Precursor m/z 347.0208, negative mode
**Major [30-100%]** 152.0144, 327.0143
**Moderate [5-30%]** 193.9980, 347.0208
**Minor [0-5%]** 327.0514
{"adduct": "[M-H]-", "candidate_formulas": "C11H10ClFN4O6 (+2.3 ppm), C14H9ClF4N2O2 (-2.3 ppm), C10H18FO6PS2 (+4.1 ppm); 70 CHNOPSFCl formulas within 5 ppm", "formula": "C14H9ClF4N2O2", "smiles": "O=C(Nc1ccc(Cl)c(C(F)(F)F)c1)Nc1ccc(O)cc1F", "instrument": "Orbitrap ID-X", "collision_energy": "15% (normalized)"}
